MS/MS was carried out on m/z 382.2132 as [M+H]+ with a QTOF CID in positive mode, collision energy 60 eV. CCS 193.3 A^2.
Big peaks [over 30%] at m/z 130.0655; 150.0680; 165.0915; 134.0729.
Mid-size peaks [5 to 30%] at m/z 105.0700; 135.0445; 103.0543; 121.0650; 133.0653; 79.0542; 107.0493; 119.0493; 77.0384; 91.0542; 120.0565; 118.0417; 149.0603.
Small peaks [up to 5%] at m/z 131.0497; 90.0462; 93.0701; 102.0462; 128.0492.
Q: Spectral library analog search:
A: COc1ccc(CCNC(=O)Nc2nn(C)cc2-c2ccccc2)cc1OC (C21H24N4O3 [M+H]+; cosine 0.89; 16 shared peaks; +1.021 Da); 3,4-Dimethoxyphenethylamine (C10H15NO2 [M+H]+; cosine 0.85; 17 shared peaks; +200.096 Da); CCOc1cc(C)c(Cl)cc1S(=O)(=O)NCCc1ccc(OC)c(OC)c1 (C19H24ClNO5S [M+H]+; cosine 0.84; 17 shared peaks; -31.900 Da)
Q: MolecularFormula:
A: C22H27N3O3
Q: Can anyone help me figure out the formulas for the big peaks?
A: 165.0915 C10H13O2+, 130.0655 C9H8N+, 105.0700 C8H9+
Q: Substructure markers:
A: 91.0542 = benzyl/tropylium, 77.0384 = phenyl
Q: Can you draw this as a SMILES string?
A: CCN(Cc1ccc2[nH]ccc2c1)C(=O)NC(C)c1ccc(OC)c(OC)c1
